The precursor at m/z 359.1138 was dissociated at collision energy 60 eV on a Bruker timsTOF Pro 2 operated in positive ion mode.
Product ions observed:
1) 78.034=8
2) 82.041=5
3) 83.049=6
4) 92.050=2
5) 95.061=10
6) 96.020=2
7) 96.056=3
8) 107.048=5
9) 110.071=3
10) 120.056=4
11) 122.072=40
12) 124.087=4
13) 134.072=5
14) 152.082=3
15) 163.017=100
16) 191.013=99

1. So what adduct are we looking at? [M+H]+
2. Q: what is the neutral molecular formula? C15H14F4N4O2
3. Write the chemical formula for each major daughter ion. 163.017 C7H3F4+, 134.072 C7H8N3+, 124.087 C6H10N3+, 83.049 C5H7O+, 78.034 C5H4N+
4. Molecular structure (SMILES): O=C(NCC1CCOC1c1ncn[nH]1)c1ccc(F)c(C(F)(F)F)c1
5. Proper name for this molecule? 4-fluoro-N-{[(2S,3S)-2-(1H-1,2,4-triazol-5-yl)oxolan-3-yl]methyl}-3-(trifluoromethyl)benzamide
